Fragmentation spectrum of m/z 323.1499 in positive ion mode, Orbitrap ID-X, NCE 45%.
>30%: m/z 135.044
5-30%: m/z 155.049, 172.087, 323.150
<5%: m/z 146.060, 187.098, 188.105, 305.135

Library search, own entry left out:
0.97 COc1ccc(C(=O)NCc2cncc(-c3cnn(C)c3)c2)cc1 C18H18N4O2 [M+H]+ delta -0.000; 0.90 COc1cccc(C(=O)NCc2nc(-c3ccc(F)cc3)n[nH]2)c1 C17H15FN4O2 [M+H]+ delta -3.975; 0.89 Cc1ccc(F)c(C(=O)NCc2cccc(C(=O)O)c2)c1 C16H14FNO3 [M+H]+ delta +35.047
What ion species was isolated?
[M+H]+
Neutral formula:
C18H18N4O2
Structure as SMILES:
COc1ccc(C=NNC(=O)CCc2nc3ccccc3[nH]2)cc1
